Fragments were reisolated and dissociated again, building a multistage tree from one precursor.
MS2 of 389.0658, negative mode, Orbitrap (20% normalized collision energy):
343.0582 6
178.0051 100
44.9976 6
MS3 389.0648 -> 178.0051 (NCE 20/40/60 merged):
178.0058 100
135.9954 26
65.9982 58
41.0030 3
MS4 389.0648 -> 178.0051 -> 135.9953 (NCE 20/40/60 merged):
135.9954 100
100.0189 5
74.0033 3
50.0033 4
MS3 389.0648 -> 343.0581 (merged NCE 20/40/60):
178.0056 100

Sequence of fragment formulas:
C17H14ClN4O5- -(CH2O2)-> C16H12ClN4O3-
ADDUCT: [M+HCOO]-
FORMULA: C16H13ClN4O3
SMILES: Cn1nc(C(=O)NCc2cc(-c3ccc(Cl)cc3)on2)ccc1=O
